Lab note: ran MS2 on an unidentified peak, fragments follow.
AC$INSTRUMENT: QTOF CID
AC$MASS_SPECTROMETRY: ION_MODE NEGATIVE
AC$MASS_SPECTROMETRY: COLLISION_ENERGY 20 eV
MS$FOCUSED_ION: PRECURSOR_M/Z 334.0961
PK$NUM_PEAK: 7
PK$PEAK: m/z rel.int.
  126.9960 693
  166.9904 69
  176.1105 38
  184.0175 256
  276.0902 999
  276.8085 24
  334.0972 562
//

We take [M-H]-, so the intact neutral weighs 334.0961 + 1.0073 = 335.1034 Da.
Accurate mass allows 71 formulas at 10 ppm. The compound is C16H18ClN3O3 (-0.9 ppm, 9 rings plus double bonds).
Working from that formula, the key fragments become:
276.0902 C14H15ClN3O-, loss of C2H2O2
184.0175 C8H7ClNO2-, loss of C8H10N2O
166.9904 C8H4ClO2-, loss of C8H13N3O
126.9960 C6H4ClO-, loss of C10H13N3O2
Proposed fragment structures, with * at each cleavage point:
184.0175 *NC(=O)COc1ccc(Cl)cc1
166.9904 *C(=O)COc1ccc(Cl)cc1
126.9960 *Oc1ccc(Cl)cc1
Spectrum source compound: Cn1nccc1C1OCCC1NC(=O)COc1ccc(Cl)cc1, C16H18ClN3O3.
